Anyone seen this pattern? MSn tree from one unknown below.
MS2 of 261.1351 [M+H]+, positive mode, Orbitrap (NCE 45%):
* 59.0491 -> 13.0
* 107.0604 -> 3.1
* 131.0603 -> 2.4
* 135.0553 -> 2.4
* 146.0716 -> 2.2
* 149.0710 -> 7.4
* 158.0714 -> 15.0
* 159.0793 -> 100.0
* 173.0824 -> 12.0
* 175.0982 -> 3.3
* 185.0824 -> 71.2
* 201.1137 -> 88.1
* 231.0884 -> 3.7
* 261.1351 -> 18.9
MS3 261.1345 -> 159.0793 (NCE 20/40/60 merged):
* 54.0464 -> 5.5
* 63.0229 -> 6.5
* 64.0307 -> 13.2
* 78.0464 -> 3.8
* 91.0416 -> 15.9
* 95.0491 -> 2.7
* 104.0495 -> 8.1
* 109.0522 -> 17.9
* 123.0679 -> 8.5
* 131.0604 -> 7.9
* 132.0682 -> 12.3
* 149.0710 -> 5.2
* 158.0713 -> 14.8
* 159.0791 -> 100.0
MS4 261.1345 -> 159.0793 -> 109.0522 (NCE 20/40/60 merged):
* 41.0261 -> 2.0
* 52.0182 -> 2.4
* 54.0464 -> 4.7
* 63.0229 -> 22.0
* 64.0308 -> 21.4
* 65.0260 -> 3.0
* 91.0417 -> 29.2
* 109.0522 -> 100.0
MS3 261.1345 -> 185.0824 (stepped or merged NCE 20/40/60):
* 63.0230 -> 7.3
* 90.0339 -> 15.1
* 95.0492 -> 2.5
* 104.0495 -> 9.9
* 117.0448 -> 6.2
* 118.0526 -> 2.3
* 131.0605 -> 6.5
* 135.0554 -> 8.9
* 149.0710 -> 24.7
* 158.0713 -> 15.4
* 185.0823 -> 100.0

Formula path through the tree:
C13H17N4O2+ -(C4H8NO2)-> C9H9N3+
C13H17N4O2+ -(C3H8O2)-> C10H9N4+
Question: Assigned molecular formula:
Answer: C13H16N4O2
Question: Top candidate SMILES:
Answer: c1(-n2ccnc2)cc(CNC(=O)C(C)OC)ccn1
